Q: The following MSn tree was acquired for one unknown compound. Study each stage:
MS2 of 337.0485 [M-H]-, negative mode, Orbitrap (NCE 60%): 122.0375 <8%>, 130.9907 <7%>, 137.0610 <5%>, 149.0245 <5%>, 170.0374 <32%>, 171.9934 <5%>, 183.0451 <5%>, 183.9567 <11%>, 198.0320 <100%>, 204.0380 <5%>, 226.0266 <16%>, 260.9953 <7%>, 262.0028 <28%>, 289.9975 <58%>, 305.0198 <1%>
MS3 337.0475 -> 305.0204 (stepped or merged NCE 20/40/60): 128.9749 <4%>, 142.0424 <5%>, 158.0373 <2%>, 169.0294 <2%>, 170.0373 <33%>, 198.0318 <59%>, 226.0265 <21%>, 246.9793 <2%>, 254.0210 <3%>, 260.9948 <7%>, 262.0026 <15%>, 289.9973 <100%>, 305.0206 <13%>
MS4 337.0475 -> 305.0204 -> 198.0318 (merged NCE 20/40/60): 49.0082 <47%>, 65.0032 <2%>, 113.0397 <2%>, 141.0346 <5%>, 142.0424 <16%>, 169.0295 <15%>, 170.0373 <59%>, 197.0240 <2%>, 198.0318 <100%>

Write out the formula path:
C16H14ClO6- -(CH4O)-> C15H10ClO5-
Formula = C16H15ClO6
Class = Benzophenones
Np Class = Polyketides; Phloroglucinols
Smiles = Clc1c(OC)cc(O)c(C(=O)c2c(C)cc(O)cc2OC)c1O
Name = Griseophenone B
